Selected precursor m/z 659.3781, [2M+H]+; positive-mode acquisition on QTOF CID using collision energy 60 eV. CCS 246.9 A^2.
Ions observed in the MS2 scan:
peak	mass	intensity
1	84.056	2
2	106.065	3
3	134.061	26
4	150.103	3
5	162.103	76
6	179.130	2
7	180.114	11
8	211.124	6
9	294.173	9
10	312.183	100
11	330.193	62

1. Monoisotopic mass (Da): 329.1852
2. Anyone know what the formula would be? C17H23N5O2
3. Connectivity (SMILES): CCc1cncc(C(=O)NCC2CC(c3nncn3C)CC2O)c1
4. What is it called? 5-ethyl-N-{[(1R,2R,4S)-2-hydroxy-4-(4-methyl-4H-1,2,4-triazol-3-yl)cyclopentyl]methyl}pyridine-3-carboxamide
